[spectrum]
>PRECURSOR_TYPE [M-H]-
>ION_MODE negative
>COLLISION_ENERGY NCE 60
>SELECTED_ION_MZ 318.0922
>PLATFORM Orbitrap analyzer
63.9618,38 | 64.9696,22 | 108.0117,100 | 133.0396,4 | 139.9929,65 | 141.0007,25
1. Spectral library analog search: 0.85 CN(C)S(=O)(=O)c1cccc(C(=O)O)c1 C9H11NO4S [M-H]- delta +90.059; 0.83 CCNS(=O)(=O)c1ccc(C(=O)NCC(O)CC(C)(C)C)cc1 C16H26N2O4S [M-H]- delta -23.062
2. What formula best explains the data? C15H17N3O3S
3. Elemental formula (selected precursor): C15H16N3O3S-
4. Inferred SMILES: CN(C)S(=O)(=O)c1ccc(C(=O)NCc2ccccn2)cc1
